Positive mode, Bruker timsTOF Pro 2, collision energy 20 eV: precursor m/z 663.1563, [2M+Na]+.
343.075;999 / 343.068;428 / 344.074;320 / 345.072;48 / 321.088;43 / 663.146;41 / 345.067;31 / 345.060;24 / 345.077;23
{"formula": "C15H16N2O4S"}
